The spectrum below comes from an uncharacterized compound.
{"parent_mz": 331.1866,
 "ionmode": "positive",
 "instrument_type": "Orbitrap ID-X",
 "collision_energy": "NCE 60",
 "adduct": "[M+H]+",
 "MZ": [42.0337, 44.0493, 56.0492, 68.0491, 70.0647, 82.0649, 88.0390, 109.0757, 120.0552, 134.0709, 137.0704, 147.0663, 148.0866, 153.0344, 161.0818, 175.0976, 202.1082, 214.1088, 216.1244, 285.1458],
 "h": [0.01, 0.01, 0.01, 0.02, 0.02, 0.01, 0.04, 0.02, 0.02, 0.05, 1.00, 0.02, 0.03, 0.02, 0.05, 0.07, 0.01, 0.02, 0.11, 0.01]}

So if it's [M+H]+, the molecule itself is 331.1866 - 1.0073 = 330.1793 Da.
Mass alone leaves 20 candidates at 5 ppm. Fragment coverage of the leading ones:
C15H26N2O6 +0.7 ppm, 73%
C16H30N2OS2 -1.9 ppm, 71%
C16H22N6O2 -3.3 ppm, 97%
C14H21F3N6 +4.1 ppm, 22%
C16H27FN2O2S +4.8 ppm, 75%
Annotation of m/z 216.1244 as C11H14N5+ requires C16H22N6O2; C16H27FN2O2S cannot supply it.
Chosen: C16H22N6O2. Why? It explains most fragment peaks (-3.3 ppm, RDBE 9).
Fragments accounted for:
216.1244 C11H14N5+, loss of C5H9NO2
175.0976 C9H11N4+, loss of C7H12N2O2
161.0818 C8H9N4+, loss of C8H14N2O2
137.0704 C7H9N2O+, loss of C9H14N4O
134.0709 C7H8N3+, loss of C9H15N3O2
The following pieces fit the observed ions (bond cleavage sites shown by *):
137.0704 *C(=O)c1c(C)nn(C)c1C
134.0709 *c1cnn(C2CCN(*)C2)c1
Spectrum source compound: CC(=O)Nc1cnn(C2CCN(C(=O)c3c(C)nn(C)c3C)C2)c1, C16H22N6O2.
